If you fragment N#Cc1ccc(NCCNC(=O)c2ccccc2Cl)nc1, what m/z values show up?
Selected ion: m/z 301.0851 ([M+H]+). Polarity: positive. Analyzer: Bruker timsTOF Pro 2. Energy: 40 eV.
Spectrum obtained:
247.0984	3	C15H11N4+
182.0368	12	C9H9ClNO+
146.0716	13	C8H8N3+
138.9950	100	C7H4ClO+
110.9998	23	C6H4Cl+
